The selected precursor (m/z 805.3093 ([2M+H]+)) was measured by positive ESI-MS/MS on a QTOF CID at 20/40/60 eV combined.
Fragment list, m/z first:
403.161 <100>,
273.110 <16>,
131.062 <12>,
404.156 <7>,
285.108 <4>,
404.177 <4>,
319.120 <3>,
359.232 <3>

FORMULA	C18H17F3N8
PRECURSOR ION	C36H35F6N16+
FRAGMENTS	131.062 C8H7N2+
SMILES	FC(F)(F)c1cc(N2CCN(Cc3nc4ccccc4[nH]3)CC2)n2ncnc2n1
